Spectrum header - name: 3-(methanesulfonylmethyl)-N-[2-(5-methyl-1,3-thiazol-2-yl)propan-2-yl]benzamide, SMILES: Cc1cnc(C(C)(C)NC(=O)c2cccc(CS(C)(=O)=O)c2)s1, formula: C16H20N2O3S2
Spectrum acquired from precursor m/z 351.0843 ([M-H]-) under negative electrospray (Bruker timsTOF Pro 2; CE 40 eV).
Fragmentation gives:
78.986|8%
98.007|100%
147.070|12%
272.098|6%
